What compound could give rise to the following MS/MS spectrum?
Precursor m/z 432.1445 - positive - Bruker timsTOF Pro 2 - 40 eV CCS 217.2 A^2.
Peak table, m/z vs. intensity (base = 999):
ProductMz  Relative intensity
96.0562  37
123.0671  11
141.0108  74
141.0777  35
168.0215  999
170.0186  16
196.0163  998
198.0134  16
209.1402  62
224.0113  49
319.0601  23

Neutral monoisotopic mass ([M+H]+): 432.1445 - 1.0073 = 431.1372 Da
formula_candidates=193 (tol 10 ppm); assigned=C20H22ClN5O4; error=+2.8 ppm; rdbe=12
Fragment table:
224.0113 C10H7ClNO3+, loss of C10H16N4O
209.1402 C10H17N4O+, loss of C10H6ClNO3
196.0163 C9H7ClNO2+, loss of C11H16N4O2
168.0215 C8H7ClNO+, loss of C12H16N4O3
141.0108 C7H6ClO+, loss of C13H17N5O3
Our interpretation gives 2-{4-[2-(6-chloro-3-oxo-3,4-dihydro-2H-1,4-benzoxazin-4-yl)acetamido]-1H-pyrazol-1-yl}-N-cyclopentylacetamide (C20H22ClN5O4): O=C(CN1C(=O)COc2ccc(Cl)cc21)Nc1cnn(CC(=O)NC2CCCC2)c1
